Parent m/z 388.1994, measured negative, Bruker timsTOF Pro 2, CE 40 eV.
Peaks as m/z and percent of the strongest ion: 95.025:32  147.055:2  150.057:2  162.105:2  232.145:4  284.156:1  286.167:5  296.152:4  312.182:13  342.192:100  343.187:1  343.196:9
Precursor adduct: [M+HCOO]-. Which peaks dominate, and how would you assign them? 342.192 C18H24N5O2-, 312.182 C17H22N5O-, 296.152 C16H18N5O-, 286.167 C15H20N5O-, 232.145 C13H18N3O-, 95.025 C4H3N2O-. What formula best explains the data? C18H25N5O2. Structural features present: amide; piperidine; pyrazole. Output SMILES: n1ccc(C2CCN(C(=O)C3CCCOC3c3cn[nH]c3)CC2)n1C.
